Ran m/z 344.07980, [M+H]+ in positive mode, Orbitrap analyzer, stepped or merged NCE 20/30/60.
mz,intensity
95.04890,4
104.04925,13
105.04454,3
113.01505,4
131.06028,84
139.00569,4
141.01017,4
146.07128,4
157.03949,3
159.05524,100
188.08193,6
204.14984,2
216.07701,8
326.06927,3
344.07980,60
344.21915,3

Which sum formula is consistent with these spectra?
C17H14ClN3O3
Molecular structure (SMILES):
O=C(COc1ccc(Cl)cc1)NCc1nccnc1-c1ccoc1
